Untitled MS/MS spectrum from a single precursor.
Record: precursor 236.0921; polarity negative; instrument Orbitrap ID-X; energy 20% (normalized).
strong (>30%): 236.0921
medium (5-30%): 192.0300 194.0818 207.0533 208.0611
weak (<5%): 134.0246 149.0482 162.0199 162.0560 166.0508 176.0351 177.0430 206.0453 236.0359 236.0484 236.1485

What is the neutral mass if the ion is [M-H]-? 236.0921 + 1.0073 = 237.0994 Da.
Formula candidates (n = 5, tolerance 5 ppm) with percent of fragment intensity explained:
C7H16ClN5O2 +0.5 ppm, 17%
C6H16N5O3P +1.3 ppm, 36%
C10H17F2NOS -2.2 ppm, 91%
C13H16FNS +2.6 ppm, 0%
C12H15NO4 -3.1 ppm, 99%
C10H17F2NOS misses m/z 162.0560; C12H15NO4 gets it as C9H8NO2-.
Note: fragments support C12H15NO4 best. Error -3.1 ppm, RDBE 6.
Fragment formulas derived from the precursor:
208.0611 C10H10NO4-, loss of ethylene (C2H4)
207.0533 C10H9NO4-, loss of C2H5
194.0818 C10H12NO3-, loss of ketene (C2H2O)
192.0300 C9H6NO4-, loss of C3H8
177.0430 C9H7NO3-, loss of C3H7O
Assigned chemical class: Benzene and substituted derivatives / Benzoic acids and derivatives
Verdict: Ethopabate, formula C12H15NO4, SMILES CCOc1cc(NC(C)=O)ccc1C(=O)OC.
